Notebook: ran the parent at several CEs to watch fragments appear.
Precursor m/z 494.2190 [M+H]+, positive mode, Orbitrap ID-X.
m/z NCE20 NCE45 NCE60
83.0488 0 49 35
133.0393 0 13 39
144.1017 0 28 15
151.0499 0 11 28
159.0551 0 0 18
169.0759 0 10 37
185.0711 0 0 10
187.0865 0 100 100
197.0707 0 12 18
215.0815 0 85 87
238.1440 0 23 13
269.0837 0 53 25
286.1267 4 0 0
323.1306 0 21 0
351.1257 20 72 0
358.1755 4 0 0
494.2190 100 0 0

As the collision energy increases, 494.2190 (C26H29FN5O4+) gives way to 187.0865 (C11H11N2O+) as the dominant ion.
fragments: 351.1257 C19H16FN4O2+, 323.1306 C18H16FN4O+, 269.0837 C14H10FN4O+, 238.1440 C13H20NO3+, 197.0707 C12H9N2O+, 187.0865 C11H11N2O+, 185.0711 C11H9N2O+, 169.0759 C11H9N2+
formula: C26H28FN5O4
smiles: O=C(C1CCN(c2ncccc2-c2nc(-c3cccc(F)c3)no2)CC1)N1CCC2(CC1)OCCO2
